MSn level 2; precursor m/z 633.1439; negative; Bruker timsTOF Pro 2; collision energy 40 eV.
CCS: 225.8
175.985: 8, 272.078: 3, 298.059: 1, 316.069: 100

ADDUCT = [2M-H]-
NEUTRAL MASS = 317.0756
FORMULA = C13H19NO4S2
FRAGMENTS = 316.069 C13H18NO4S2-; 175.985 C5H6NO2S2-
SMILES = Cc1ccsc1S(=O)(=O)N1CCC(CCC(=O)O)CC1
